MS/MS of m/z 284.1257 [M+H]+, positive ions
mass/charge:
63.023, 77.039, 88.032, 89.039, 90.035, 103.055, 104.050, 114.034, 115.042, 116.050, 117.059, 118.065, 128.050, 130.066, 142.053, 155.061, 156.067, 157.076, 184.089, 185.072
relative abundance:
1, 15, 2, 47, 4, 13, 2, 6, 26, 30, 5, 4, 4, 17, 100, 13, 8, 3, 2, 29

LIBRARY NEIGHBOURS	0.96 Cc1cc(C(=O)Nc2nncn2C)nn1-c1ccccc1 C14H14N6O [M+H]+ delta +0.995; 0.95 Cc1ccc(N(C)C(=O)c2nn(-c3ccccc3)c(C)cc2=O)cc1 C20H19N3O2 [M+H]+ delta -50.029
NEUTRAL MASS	283.1182
CANDIDATE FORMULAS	C15H16F3NO (+0.1 ppm), C13H13N7O (+0.9 ppm), C9H21N3O5S (-6.2 ppm), C7H15F2N7O3 (-7.1 ppm); 26 CHNOPSFCl formulas within 10 ppm
FORMULA	C13H13N7O
FRAGMENTS	185.072 C11H9N2O+, 155.061 C10H7N2+, 142.053 C9H6N2+, 128.050 C9H6N+, 77.039 C6H5+
GROUPS	amide, benzene ring, pyrazole
SMILES	Cc1cc(C(=O)NCc2nnn[nH]2)nn1-c1ccccc1
INSTRUMENT	Bruker timsTOF Pro 2
COLLISION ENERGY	60 eV
CCS	170.0
